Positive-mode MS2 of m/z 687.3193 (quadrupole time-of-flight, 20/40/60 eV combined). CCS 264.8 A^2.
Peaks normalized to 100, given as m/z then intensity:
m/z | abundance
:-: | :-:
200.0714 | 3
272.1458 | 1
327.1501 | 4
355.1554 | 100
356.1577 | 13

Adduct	[2M+Na]+
Neutral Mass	332.1649
Formula	C17H21FN4O2
